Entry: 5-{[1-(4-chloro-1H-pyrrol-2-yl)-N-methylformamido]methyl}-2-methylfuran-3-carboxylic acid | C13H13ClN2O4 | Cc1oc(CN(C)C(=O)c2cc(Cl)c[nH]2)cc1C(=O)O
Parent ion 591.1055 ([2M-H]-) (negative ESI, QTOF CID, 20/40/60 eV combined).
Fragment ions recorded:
strong (>30%): 295.049 [C13H12ClN2O4-]
medium (5-30%): 99.996 [C4H3ClN-] 124.077 [C7H10NO-] 157.017 [C6H6ClN2O-] 181.017 251.059 [C12H12ClN2O2-]
weak (<5%): 168.067 [C8H10NO3-] 171.033 [C7H8ClN2O-] 209.049 [C10H10ClN2O-]
